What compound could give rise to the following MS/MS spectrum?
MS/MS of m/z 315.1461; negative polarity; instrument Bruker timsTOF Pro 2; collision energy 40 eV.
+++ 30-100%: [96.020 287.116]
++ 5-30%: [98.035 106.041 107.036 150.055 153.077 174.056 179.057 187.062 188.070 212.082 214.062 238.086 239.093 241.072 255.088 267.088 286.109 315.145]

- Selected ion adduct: [M-H]-
- Monoisotopic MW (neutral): 316.1535
- Precursor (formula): C16H19N4O3-
- Observed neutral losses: C2H4 (ethylene) to 287.116
- Molecular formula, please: C16H20N4O3
- RDBE: 9
- Candidate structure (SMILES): CCOc1cc(C(=O)NC2CCOC2c2ncn[nH]2)ccc1C
